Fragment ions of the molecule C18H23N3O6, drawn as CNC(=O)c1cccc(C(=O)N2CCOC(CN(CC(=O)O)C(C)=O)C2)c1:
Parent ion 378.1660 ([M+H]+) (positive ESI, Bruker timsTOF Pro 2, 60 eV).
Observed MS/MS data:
162.0563, 1.00 <C9H8NO2+>; 106.0659, 0.84 <C7H8N+>; 134.0612, 0.48 <C8H8NO+>; 103.0187, 0.16 <C7H3O+>; 149.0248, 0.15; 75.0235, 0.06 <C6H3+>; 121.0296, 0.05 <C7H5O2+>; 84.0816, 0.04 <C5H10N+>
